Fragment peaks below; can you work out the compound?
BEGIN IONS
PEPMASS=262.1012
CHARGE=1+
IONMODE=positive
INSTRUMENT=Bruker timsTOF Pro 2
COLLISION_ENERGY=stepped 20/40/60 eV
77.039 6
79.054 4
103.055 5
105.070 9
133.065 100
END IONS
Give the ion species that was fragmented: [M+H]+
So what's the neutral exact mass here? 261.0936
Parent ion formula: C13H16N3OS+
For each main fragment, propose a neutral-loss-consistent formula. 133.065 C9H9O+, 105.070 C8H9+, 103.055 C8H7+, 79.054 C6H7+, 77.039 C6H5+
Fragment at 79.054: C6H7+
Seeing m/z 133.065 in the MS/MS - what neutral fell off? C4H7N3S
Notable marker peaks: 77.039 = phenyl
What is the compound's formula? C13H15N3OS
IHD? 8
Functional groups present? aniline nitrogen; benzene ring
Compound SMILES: CCc1nnc(NCc2ccc3c(c2)CCO3)s1
